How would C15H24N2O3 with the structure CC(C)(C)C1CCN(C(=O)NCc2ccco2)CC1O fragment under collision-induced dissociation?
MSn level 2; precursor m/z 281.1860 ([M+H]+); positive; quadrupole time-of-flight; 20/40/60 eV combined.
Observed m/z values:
W 0-5% at m/z 84.0818 [C5H10N+] / 110.0611 [C6H8NO+] / 195.1501 [C11H19N2O+] / 263.1762 [C15H23N2O2+].
M 5-30% at m/z 81.0348 [C5H5O+] / 128.0713 [C6H10NO2+] / 158.1545 [C9H20NO+] / 166.1235 [C10H16NO+] / 213.1607 [C11H21N2O2+].
S 30-100% at m/z 140.1443 [C9H18N+] / 184.1342 [C10H18NO2+] / 281.1871 [C15H25N2O3+].
CCS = 165.8
